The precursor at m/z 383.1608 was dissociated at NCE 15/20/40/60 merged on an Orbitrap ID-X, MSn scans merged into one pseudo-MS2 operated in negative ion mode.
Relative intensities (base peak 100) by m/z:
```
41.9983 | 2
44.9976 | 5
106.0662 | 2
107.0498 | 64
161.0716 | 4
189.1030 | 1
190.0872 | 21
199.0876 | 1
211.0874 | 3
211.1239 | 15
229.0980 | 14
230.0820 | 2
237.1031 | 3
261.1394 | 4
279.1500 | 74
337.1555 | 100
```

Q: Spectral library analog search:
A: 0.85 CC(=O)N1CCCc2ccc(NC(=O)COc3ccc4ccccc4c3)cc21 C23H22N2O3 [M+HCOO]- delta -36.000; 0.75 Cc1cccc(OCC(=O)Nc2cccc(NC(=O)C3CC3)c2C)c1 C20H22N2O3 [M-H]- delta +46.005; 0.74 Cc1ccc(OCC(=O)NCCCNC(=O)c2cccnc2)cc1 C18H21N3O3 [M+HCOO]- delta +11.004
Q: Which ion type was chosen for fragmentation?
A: [M+HCOO]-
Q: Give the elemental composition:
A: C20H22N2O3
Q: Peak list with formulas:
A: 337.1555 C20H21N2O3-, 279.1500 C18H19N2O-, 107.0498 C7H7O-
Q: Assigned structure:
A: Cc1ccc(NC(=O)COc2ccccc2C)cc1NC(=O)C1CC1
